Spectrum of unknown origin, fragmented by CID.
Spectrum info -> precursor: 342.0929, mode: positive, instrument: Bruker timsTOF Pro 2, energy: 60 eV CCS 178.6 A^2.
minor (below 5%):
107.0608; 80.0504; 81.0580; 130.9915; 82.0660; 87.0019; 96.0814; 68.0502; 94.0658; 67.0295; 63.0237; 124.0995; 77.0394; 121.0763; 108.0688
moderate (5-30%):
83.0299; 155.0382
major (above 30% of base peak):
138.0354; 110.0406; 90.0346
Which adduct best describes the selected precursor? [M+H]+. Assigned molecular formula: C14H16FN3O4S. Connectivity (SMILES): CC(C)Cn1cnc(S(=O)(=O)Nc2ccc(C(=O)O)cc2F)c1.
